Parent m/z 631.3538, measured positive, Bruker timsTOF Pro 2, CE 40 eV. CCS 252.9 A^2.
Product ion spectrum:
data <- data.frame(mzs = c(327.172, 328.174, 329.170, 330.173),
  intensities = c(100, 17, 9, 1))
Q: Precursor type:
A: [2M+Na]+
Q: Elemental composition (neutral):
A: C14H28N2O3S
